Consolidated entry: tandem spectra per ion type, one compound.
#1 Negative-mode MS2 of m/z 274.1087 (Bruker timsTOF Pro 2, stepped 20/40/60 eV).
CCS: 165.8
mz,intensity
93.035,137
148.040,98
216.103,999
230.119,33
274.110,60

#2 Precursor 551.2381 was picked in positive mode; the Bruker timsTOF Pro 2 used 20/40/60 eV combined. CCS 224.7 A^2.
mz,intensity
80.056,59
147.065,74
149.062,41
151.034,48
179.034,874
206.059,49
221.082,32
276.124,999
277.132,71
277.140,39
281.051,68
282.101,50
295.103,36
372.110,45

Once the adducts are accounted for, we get 275.1160 from 274.1087 as [M-H]-; 275.1154 from 551.2381 as [2M+H]+.
FORMULA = C15H17NO4
FRAGMENTS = from the [2M+H]+ precursor, 276.124 C15H18NO4+, 221.082 C12H13O4+, 149.062 C9H9O2+
SMILES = O=C(O)COc1cccc(C(=O)NCC2CC=CC2)c1
